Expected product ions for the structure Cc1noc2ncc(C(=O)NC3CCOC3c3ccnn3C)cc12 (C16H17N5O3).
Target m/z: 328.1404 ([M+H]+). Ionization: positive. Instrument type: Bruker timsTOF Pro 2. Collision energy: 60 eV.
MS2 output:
intense (> 30 %) at m/z 83.0612 / 105.0454 / 133.0402 / 161.0359.
moderate (5–30 %) at m/z 78.0348 / 80.0140 / 81.0458 / 92.0140 / 95.0613 / 106.0294 / 109.0411 / 120.0085 / 134.0246 / 151.0874.
faint (≤ 5 %) at m/z 66.0347 / 82.0292 / 93.0453 / 113.0723 / 121.0765 / 133.0773.
Ion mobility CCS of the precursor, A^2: 184.1
